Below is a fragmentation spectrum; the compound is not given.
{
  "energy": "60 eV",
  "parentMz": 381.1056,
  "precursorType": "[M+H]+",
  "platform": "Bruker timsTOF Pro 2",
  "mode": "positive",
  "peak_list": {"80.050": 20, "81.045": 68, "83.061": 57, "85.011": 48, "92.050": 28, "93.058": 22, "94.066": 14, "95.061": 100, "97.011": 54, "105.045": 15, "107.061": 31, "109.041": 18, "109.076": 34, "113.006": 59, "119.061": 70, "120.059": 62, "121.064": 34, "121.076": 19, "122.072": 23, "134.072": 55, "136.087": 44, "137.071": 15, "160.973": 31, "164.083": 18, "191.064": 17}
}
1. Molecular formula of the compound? C16H20N4O3S2
2. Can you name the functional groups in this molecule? lactam; sulfonamide; thiophene; pyrazole
3. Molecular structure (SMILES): Cc1csc(S(=O)(=O)NC2CC(=O)N(C3CC3)C2c2ccnn2C)c1
